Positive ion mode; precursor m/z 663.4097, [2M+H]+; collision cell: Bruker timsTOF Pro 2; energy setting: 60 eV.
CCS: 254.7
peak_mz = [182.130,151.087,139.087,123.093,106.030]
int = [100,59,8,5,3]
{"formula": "C17H25N5O2", "fragments": "182.130 C9H16N3O+, 151.087 C8H11N2O+, 139.087 C7H11N2O+, 123.093 C7H11N2+", "smiles": "Cc1n[nH]c(C)c1C1COCCN1Cc1ccc(C(=O)N(C)C)[nH]1", "name": "5-{[3-(3,5-dimethyl-1H-pyrazol-4-yl)morpholin-4-yl]methyl}-N,N-dimethyl-1H-pyrrole-2-carboxamide"}
